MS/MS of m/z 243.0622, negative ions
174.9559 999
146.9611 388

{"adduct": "[M-H]-", "neutral_mass": "244.0695", "formula": "C9H12N2O6", "rdbe": "5", "instrument": "Orbitrap ID-X", "collision_energy": "NCE 20%"}
